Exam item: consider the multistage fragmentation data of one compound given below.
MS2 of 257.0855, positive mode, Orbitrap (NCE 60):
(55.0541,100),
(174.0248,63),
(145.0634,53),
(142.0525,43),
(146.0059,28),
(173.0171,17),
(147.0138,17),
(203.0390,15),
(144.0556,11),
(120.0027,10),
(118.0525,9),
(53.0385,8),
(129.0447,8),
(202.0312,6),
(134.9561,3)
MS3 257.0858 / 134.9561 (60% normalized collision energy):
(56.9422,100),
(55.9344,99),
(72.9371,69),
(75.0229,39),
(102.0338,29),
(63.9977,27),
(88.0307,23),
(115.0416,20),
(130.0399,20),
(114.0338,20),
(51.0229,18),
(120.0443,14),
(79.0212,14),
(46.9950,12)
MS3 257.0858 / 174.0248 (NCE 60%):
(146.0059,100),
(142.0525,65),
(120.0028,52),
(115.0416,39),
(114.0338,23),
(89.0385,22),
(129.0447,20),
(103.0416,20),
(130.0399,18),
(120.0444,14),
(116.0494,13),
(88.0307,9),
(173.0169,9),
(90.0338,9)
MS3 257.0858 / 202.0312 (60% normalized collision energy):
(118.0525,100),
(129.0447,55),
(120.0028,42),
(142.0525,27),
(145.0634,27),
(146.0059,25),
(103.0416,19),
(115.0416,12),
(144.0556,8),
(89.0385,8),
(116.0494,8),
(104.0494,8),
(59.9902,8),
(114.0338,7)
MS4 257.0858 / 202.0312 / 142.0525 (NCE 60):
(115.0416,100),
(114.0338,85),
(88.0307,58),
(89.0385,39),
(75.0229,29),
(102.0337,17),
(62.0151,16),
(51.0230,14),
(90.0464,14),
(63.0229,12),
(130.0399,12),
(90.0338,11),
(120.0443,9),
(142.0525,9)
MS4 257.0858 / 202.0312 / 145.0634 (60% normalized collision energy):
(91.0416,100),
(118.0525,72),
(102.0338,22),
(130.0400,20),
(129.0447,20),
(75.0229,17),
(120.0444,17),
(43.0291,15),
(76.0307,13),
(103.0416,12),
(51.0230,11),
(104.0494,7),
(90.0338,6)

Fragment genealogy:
C13H13N4S+, minus C4H7 gives C9H6N4S+, minus N2S gives C9H6N2+
ADDUCT	[M+H]+
FORMULA	C13H12N4S
CLASS	Indoles and derivatives / Indoles
SMILES	C=C(C)CSc1nnc2c(n1)[nH]c1ccccc12
NAME	Rbin-1
